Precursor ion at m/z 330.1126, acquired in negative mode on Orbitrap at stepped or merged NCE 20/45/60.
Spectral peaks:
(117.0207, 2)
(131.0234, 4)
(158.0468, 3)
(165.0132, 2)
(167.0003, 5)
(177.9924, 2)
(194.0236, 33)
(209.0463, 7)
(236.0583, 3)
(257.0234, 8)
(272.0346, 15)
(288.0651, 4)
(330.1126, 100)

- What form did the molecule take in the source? [M-H]-
- State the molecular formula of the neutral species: C16H18ClN5O
- Connectivity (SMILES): COc1ccc(CNc2nc(Cl)nc3c2ncn3C(C)C)cc1
